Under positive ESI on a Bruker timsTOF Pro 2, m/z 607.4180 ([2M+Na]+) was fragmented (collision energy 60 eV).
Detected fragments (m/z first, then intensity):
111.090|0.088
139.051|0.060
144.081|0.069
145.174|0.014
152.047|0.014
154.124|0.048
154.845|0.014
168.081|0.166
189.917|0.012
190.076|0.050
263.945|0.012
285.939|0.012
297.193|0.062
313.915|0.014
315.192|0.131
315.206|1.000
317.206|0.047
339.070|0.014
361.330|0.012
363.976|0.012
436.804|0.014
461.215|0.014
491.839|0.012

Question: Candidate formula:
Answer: C17H28N2O2
Question: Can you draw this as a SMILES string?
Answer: C(NC(=O)c1cc[nH]c1C(C)C)C(C)(C)C1(O)CCCC1
